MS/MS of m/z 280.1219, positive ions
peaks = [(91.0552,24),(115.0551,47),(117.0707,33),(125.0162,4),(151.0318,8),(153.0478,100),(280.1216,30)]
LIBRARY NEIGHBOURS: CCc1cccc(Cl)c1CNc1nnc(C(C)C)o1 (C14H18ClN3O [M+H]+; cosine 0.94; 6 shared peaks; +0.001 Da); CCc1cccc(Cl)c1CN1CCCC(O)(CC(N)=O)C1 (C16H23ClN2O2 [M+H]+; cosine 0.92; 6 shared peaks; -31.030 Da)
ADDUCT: [M+H]+
FORMULA: C14H18ClN3O
FRAGMENTS: 153.0478 C9H10Cl+; 117.0707 C9H9+; 115.0551 C9H7+
DIAGNOSTIC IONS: 125.0162 = chlorobenzyl, 91.0552 = benzyl/tropylium
SMILES: CCCc1nnc(NCc2c(Cl)cccc2CC)o1
INSTRUMENT: Bruker timsTOF Pro 2
COLLISION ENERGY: stepped 20/40/60 eV
CCS: 164.1
